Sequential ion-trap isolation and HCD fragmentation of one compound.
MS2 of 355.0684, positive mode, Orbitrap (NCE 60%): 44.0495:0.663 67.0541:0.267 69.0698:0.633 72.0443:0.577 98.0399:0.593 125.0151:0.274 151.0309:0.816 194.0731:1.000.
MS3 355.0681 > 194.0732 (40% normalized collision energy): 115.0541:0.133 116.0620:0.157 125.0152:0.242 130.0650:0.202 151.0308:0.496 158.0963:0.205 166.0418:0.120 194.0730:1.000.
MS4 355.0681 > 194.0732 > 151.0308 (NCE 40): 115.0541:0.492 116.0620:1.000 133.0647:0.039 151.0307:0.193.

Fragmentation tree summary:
C16H17ClFN2O2S+ -(C5H4FNO2S)-> C11H13ClN+ -(C2H5N)-> C9H8Cl+
{"adduct": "[M+H]+", "formula": "C16H16ClFN2O2S", "smiles": "O=S(=O)(c1cncc(F)c1)N1CCCC1Cc1ccccc1Cl"}
